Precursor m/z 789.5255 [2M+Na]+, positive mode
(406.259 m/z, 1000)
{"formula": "C22H33N5O", "precursor_ion": "C44H66N10NaO2+", "fragments": "406.259 C22H33N5NaO+", "instrument": "Bruker timsTOF Pro 2", "collision_energy": "40 eV", "ccs": "287.2"}
